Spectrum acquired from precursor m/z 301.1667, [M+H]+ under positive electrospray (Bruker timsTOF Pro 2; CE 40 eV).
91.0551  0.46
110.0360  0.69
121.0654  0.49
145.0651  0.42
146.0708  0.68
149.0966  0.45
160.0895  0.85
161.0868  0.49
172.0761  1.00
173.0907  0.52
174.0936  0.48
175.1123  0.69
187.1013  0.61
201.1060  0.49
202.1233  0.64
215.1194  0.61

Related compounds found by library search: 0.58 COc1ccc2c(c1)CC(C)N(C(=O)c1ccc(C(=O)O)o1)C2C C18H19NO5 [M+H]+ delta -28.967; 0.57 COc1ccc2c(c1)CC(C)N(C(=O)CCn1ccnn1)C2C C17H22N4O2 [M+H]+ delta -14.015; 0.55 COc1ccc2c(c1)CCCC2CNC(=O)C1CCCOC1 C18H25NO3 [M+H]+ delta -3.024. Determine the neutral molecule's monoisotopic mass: 300.1586. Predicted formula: C16H20N4O2. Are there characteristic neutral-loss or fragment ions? 91.0551 = benzyl/tropylium. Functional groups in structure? amide; methoxy; benzene ring. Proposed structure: COc1ccc2c(c1)CC(C)N(C(=O)c1cn(C)nn1)C2C.
